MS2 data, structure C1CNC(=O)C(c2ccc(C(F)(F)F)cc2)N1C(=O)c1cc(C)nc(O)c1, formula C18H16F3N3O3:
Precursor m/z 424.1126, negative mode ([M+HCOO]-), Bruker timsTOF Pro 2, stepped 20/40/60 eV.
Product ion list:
m/z;Intensität;Zuordnung
378.107;100;C18H15F3N3O3-
335.102;10;C17H14F3N2O2-
309.085;9;C15H12F3N2O2-
108.046;6;C6H6NO-
315.095;6;C17H13F2N2O2-
358.103;5;
308.077;5;
231.065;3;
CCS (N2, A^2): 196.1
